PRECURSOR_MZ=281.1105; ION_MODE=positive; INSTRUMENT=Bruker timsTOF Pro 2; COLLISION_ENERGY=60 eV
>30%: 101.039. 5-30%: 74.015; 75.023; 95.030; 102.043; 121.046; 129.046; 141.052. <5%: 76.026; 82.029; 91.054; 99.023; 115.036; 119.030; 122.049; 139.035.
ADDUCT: [M+H]+
CANDIDATE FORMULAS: C9H12N8O3 (0.0 ppm), C14H14F2N2O2 (+3.2 ppm), C8H17ClN6O3 (-6.6 ppm); 29 CHNOPSFCl formulas within 10 ppm
FORMULA: C14H14F2N2O2
PRECURSOR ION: C14H15F2N2O2+
GROUPS: amide; benzene ring; aryl fluoride
SMILES: Cc1noc(C)c1C(=O)NC(C)c1ccc(F)cc1F
NAME: N-[1-(2,4-difluorophenyl)ethyl]-3,5-dimethyl-1,2-oxazole-4-carboxamide
